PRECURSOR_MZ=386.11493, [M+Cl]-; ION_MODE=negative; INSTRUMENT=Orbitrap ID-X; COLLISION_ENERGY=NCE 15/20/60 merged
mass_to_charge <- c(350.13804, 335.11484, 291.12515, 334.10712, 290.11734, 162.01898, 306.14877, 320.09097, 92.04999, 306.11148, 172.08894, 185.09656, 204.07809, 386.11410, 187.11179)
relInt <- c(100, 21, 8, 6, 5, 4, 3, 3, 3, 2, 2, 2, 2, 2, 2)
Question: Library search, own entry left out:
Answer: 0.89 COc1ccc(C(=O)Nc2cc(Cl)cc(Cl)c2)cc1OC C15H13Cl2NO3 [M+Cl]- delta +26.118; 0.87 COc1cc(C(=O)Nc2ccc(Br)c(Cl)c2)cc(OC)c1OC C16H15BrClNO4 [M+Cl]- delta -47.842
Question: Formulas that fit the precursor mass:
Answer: C13H26Cl2F3N3 (-0.2 ppm), C12H20F3N7S (+0.7 ppm), C15H26ClNO6 (+1.9 ppm), C9H21F4N7OS (-2.6 ppm), C21H21NO4 (-4.4 ppm); 32 CHNOPSFCl formulas within 5 ppm
Question: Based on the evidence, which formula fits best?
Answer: C21H21NO4
Question: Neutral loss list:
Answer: ClH (hydrogen chloride) to 350.13804
Question: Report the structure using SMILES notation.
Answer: CC1(C)C(=O)C(C)(C)c2cc(C(=O)Nc3ccc(C(=O)O)cc3)ccc21
